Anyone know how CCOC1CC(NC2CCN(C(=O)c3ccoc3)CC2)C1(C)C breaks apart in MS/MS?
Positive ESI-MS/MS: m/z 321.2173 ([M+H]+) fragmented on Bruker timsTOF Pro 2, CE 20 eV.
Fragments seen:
79.055[3.8]
81.070[46.6]
95.013[2.0]
99.081[4.5]
127.112[28.0]
138.128[13.2]
178.087[15.2]
195.113[24.7]
275.176[4.6]
321.218[100.0]
